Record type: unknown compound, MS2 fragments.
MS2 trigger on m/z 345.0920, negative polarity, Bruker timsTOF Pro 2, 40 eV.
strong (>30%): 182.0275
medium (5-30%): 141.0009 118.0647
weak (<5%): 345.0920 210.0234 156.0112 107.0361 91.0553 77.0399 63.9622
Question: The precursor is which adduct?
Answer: [M-H]-
Question: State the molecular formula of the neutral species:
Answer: C17H18N2O4S
Question: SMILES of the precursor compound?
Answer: COc1ccccc1N1CCC(NS(=O)(=O)c2ccccc2)C1=O
